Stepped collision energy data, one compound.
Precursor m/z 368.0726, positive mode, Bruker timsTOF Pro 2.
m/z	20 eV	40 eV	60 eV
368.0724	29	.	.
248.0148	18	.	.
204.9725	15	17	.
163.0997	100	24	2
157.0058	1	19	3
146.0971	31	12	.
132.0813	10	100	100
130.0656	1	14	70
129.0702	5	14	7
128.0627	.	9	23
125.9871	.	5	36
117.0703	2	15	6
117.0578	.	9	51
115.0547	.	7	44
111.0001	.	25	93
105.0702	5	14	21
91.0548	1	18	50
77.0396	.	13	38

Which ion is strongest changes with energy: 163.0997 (C10H13NO+) at the low end, 132.0813 (C9H10N+) at the high end.
{"adduct": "[M+H]+", "fragments": "248.0148 C9H11ClNO3S+, 204.9725 C7H6ClO3S+, 163.0997 C10H13NO+, 146.0971 C10H12N+, 132.0813 C9H10N+, 130.0656 C9H8N+, 129.0702 C10H9+, 128.0627 C10H8+", "formula": "C17H18ClNO4S", "smiles": "COc1cc(Cl)ccc1S(=O)(=O)N1CCOC(c2ccccc2)C1"}
